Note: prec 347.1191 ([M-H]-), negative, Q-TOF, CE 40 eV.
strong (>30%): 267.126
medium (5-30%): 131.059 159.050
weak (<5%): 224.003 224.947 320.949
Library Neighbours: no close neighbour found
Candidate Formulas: C13H21FN4O4S (-1.1 ppm), C16H26ClO4P (+1.9 ppm), C16H20N4O3S (+2.2 ppm), C19H22FO3P (-7.7 ppm), C10H25ClN4O5S (+8.5 ppm); 88 CHNOPSFCl formulas within 10 ppm
Formula: C16H20N4O3S
Precursor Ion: C16H19N4O3S-
Fragments: 267.126 C15H15N4O-
Smiles: Cn1cc(CCC(=O)Nc2cccc3c2CCN3S(C)(=O)=O)cn1
